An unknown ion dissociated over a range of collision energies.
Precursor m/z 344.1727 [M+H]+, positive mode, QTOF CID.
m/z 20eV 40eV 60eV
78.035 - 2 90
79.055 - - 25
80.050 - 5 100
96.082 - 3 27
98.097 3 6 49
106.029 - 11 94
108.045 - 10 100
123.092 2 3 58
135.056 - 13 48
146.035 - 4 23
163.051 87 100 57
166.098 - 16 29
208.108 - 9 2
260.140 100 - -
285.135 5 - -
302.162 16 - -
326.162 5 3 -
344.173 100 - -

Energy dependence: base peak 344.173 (C17H22N5O3+) at low CE -> 108.045 (C6H6NO+) at high CE.
1. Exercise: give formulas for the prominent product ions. 302.162 C15H20N5O2+; 260.140 C14H18N3O2+; 166.098 C8H12N3O+; 163.051 C8H7N2O2+; 146.035 C7H4N3O+; 135.056 C7H7N2O+; 123.092 C7H11N2+; 108.045 C6H6NO+
2. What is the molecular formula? C17H21N5O3
3. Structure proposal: CNC(=O)c1ccc(C(=O)N2CCCCCC2c2noc(C)n2)cn1
